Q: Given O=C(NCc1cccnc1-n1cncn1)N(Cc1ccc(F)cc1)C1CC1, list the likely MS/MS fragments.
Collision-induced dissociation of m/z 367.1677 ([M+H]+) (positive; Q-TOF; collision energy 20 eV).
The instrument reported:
M/Z,abundance
367.168,56
310.109,4
284.131,12
202.073,64
166.104,95
159.067,32
109.046,100
